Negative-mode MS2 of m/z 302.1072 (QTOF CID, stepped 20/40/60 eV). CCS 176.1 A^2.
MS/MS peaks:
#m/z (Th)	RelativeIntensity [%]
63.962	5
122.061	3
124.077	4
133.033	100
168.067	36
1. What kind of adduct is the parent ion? [M-H]-
2. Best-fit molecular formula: C13H21NO5S
3. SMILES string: C1CCCC1S(=O)(=O)CCC(=O)N1CCCC1C(=O)O
